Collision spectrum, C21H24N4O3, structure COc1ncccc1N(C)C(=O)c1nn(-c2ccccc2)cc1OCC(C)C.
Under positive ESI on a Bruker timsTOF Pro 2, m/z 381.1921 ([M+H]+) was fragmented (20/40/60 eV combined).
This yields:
243.114 | 100
187.051 | 66
215.118 | 20
104.050 | 15
77.039 | 9
381.193 | 8
132.045 | 4
173.071 | 3
94.066 | 2
